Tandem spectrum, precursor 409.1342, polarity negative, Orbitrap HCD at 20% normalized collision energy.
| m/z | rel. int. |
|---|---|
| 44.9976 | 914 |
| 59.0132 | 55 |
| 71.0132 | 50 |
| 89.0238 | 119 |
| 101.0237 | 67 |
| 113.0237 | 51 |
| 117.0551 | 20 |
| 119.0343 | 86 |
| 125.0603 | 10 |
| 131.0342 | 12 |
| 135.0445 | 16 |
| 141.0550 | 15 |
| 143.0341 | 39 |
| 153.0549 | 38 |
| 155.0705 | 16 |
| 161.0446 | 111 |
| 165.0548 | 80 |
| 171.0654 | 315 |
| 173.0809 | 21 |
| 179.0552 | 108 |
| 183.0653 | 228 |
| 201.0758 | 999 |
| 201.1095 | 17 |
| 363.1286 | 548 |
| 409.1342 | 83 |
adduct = [M+HCOO]-
neutral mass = 364.1369
diagnostic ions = 59.0132 = acetate or sugar cross-ring ion
formula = C15H24O10
rdbe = 4
smiles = OC1C2CCOC(OC3OC(CO)C(O)C(O)C3O)C2C2(CO)OC12
name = Dihydrocatalpol
